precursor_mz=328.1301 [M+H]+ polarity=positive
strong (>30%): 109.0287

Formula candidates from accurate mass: C11H23Cl2N5O2 (-0.2 ppm), C17H17N3O4 (+2.8 ppm), C9H18F5N3O4 (+3.3 ppm), C15H22FN3S2 (-3.3 ppm), C13H21F3NO3P (+5.2 ppm); 50 CHNOPSFCl formulas within 10 ppm. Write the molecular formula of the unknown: C17H17N3O4. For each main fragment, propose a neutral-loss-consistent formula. 109.0287 C6H5O2+. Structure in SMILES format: COc1cccc(-c2noc(C(C)NC(=O)c3ccoc3C)n2)c1. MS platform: Bruker timsTOF Pro 2. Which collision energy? 60 eV. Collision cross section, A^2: 178.3.
